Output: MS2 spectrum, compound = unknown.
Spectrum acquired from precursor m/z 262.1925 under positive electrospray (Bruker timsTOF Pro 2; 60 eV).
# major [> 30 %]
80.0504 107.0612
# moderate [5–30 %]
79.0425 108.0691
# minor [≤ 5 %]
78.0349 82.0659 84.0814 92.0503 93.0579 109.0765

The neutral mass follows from [M+H]+ as 262.1925 - 1.0073 = 261.1852 Da.
Mass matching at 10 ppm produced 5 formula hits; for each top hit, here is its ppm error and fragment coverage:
C12H24FN3O2 -0.1 ppm, 99%
C13H28NO2P -2.1 ppm, 41%
C14H28ClNO -2.8 ppm, 25%
C15H23N3O +4.3 ppm, 100%
C12H27N3OS -8.7 ppm, 2%
Rather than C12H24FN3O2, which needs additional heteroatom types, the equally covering C15H23N3O is selected (+4.3 ppm, RDBE 6).
Annotated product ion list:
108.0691 C6H8N2+, loss of C9H16NO
107.0612 C6H7N2+, loss of C9H17NO
80.0504 C5H6N+, loss of C10H18N2O
79.0425 C5H5N+, loss of C10H19N2O
78.0349 C5H4N+, loss of C10H20N2O
Fragment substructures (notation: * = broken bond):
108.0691 *NCc1ccncc1
107.0612 *NCc1ccncc1
80.0504 *c1ccncc1
79.0425 *c1ccncc1
Hence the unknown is CC(C)C(=O)N1CCC(NCc2ccncc2)CC1, corresponding to C15H23N3O.
